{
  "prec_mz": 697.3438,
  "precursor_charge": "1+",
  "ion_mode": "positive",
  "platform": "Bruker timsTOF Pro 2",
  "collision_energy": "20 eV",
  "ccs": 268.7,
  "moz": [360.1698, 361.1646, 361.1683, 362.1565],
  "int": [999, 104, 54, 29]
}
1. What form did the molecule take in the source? [2M+Na]+
2. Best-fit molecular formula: C20H23N3O2
